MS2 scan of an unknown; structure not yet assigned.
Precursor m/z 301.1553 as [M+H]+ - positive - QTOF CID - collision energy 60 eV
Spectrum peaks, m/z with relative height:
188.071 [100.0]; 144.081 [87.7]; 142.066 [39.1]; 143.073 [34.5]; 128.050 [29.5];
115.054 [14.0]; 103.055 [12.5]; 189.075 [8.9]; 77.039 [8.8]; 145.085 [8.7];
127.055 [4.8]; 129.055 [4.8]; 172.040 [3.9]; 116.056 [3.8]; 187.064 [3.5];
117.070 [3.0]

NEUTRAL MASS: 300.1474
PRECURSOR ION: C17H21N2O3+
FORMULA: C17H20N2O3
RDBE: 9
SMILES: Cc1ccc2cc(C(=O)OCCC(=O)NC(C)C)ccc2n1
NAME: 2-[(propan-2-yl)carbamoyl]ethyl 2-methylquinoline-6-carboxylate
